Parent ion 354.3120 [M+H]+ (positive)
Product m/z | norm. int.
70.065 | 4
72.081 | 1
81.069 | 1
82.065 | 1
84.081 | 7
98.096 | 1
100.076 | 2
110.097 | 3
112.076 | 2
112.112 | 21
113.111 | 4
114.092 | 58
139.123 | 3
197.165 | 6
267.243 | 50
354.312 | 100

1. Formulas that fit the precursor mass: C20H39N3O2 (+1.4 ppm), C13H36FN9O (+5.8 ppm), C15H37F2N7 (-8.9 ppm); 6 CHNOPSFCl formulas within 10 ppm
2. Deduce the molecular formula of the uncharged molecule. C20H39N3O2
3. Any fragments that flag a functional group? 84.081 = tetrahydropyridinium (piperidine type)
4. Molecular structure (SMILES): CC(C)(C)C1OCCC1CNC1CCN(CCN2CCOCC2)CC1
5. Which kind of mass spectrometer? Bruker timsTOF Pro 2
6. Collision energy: 20/40/60 eV combined
7. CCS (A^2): 195.6
